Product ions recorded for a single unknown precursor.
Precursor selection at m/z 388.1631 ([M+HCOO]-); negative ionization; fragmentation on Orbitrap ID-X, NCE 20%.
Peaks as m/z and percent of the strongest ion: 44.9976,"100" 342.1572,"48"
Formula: C17H21N5O3
Smiles: CCNc1cc(NCCNC(=O)c2ccc3c(c2)OCO3)nc(C)n1
